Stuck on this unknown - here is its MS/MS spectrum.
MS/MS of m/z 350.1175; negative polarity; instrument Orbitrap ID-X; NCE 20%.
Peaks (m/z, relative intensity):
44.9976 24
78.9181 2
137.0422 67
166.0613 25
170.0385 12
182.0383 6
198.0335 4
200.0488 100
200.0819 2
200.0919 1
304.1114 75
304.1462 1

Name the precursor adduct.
[M+HCOO]-
Determine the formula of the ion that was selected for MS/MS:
C16H20N3O4S-
List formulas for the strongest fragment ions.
304.1114 C15H18N3O2S-; 200.0488 C7H10N3O2S-; 198.0335 C7H8N3O2S-; 182.0383 C7H8N3OS-; 170.0385 C6H8N3OS-; 166.0613 C7H8N3O2-; 137.0422 C8H9S-
Which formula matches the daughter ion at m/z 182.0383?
C7H8N3OS-
Losses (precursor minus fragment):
CH2O2 (formic acid from the adduct) to 304.1114
Suggest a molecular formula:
C15H19N3O2S
Identify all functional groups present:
amide, alcohol, thioether, benzene ring, imidazole
Annotation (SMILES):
CNC(=O)Cn1c(CO)cnc1SCc1ccccc1C
